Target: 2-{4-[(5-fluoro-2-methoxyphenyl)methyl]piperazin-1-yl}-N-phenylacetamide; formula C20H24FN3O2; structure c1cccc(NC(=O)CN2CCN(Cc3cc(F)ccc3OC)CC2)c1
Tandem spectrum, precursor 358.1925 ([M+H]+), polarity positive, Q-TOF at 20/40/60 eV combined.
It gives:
83.029 127 C5H4F+
91.054 28 C7H7+
97.076 93 C5H9N2+
99.092 50 C5H11N2+
109.045 999 C7H6F+
111.061 126 C7H8F+
139.056 820 C8H8FO+
218.129 48 C12H16N3O+
237.140 121 C13H18FN2O+
358.194 902 C20H25FN3O2+
Collision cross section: 185.4
